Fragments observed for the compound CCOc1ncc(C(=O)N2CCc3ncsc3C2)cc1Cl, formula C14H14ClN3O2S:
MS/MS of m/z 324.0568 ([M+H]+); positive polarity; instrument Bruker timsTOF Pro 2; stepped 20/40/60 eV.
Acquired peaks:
peakList <- data.frame(mz = c(112.022, 127.990, 139.033, 155.985, 184.016, 185.012, 296.026, 324.057),
  intensity = c(0.58, 0.08, 0.07, 0.27, 0.07, 0.06, 0.23, 1.00))
CCS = 183.3
